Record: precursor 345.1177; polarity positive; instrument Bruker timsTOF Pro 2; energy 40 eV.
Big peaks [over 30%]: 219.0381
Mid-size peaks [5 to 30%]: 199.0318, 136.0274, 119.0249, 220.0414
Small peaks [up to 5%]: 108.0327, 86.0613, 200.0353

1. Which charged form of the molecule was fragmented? [M+H]+
2. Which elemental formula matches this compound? C14H15F3N4O3
3. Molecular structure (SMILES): Cc1noc(C)c1N(C)C(=O)Nc1ccc(OCC(F)(F)F)nc1
4. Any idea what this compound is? 3-(3,5-dimethyl-1,2-oxazol-4-yl)-3-methyl-1-[6-(2,2,2-trifluoroethoxy)pyridin-3-yl]urea
